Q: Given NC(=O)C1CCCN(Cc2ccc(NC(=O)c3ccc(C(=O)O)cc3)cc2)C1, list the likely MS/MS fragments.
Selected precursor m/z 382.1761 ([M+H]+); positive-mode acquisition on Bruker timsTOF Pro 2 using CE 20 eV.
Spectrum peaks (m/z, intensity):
129.103	415	C6H13N2O+
149.024	69	C8H5O3+
254.082	999	C15H12NO3+
382.177	371	C21H24N3O4+
Collision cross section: 205.2
